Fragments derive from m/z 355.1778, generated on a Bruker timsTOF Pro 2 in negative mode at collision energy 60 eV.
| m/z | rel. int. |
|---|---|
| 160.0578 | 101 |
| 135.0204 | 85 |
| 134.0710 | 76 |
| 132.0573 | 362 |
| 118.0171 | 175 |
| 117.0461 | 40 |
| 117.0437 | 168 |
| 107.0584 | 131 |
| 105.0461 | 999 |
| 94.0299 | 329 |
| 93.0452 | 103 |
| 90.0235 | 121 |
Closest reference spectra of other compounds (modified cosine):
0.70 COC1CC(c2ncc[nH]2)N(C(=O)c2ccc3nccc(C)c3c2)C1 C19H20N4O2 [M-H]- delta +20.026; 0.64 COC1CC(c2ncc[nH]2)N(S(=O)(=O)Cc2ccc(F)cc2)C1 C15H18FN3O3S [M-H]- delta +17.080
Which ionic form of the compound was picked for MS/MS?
[M-H]-
Elemental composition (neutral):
C19H24N4O3
Unsaturation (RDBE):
10
Annotated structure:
COC1CC(c2ncc[nH]2)N(C(=O)c2ccc(OC3CCCC3)nc2)C1
